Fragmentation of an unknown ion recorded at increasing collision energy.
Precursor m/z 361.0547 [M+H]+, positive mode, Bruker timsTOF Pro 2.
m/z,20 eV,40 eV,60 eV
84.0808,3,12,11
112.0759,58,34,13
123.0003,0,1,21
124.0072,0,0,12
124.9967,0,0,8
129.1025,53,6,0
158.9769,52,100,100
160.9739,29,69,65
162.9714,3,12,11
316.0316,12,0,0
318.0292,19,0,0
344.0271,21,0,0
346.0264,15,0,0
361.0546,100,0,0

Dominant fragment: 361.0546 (C15H19Cl2N2O2S+) at low energy, 158.9769 (C7H5Cl2+) at high energy.
fragments	344.0271 C15H16Cl2NO2S+, 316.0316 C14H16Cl2NOS+, 158.9769 C7H5Cl2+, 129.1025 C6H13N2O+, 124.0072 C7H5Cl+, 123.0003 C7H4Cl+, 112.0759 C6H10NO+, 84.0808 C5H10N+
formula	C15H18Cl2N2O2S
smiles	C(SCc1ccc(Cl)c(Cl)c1)C(=O)N1CCC(C(N)=O)CC1
name	1-(2-{[(3,4-dichlorophenyl)methyl]sulfanyl}acetyl)piperidine-4-carboxamide
